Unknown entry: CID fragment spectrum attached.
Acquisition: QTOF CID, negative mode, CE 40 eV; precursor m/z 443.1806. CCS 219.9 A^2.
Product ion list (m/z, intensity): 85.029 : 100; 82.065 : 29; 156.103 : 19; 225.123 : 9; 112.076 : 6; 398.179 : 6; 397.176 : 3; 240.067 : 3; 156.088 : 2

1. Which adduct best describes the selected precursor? [M+HCOO]-
2. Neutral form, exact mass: 398.1817
3. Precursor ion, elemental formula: C21H26F3N2O5-
4. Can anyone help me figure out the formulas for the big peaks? 225.123 C11H17N2O3-; 156.103 C8H14NO2-; 112.076 C6H10NO-; 85.029 C4H5O2-; 82.065 C5H8N-
5. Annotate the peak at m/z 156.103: C8H14NO2-
6. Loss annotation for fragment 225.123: C10H9F3O2
7. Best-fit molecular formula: C20H25F3N2O3
8. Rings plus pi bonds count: 8
9. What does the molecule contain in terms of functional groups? urea, benzene ring, morpholine, trifluoromethyl
10. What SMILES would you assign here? CC1CN(C(=O)NC2CC(c3cccc(C(F)(F)F)c3)C2)CC2(CCOC2)O1
11. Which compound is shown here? 7-methyl-N-[(1r,3r)-3-[3-(trifluoromethyl)phenyl]cyclobutyl]-2,6-dioxa-9-azaspiro[4.5]decane-9-carboxamide
